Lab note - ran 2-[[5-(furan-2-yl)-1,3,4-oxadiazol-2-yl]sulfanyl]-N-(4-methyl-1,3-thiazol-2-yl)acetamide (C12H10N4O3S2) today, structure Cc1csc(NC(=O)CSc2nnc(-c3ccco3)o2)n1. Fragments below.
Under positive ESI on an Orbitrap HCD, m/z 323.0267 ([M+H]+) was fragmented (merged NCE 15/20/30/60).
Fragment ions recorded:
  65.0382[4]
  73.0103[3]
  95.0125[100]
  100.0212[4]
  113.0166[5]
  114.0243[5]
  115.0322[49]
  125.0165[3]
  127.0322[11]
  131.9933[14]
  141.0116[6]
  143.0271[3]
  149.0344[20]
  155.0272[13]
  159.0044[8]
  186.9993[19]
  207.0224[4]
  209.0016[10]
  211.0172[18]
  323.0268[92]
